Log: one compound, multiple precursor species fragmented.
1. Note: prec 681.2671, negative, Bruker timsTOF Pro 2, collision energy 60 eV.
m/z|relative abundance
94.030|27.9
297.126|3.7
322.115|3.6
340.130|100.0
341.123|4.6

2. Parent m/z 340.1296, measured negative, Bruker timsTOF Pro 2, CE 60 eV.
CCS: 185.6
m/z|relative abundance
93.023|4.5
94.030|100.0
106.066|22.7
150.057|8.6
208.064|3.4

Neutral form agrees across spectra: 341.1372 from 681.2671 as [2M-H]-; 341.1369 from 340.1296 as [M-H]-.
What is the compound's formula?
C18H19N3O4
Which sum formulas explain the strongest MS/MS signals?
from the [2M-H]- precursor, 340.130 C18H18N3O4-, 297.126 C17H17N2O3-, 94.030 C5H4NO-
Compound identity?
6-hydroxy-N-[2-methyl-3-(morpholine-4-carbonyl)phenyl]pyridine-3-carboxamide
SMILES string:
Cc1c(NC(=O)c2ccc(O)nc2)cccc1C(=O)N1CCOCC1
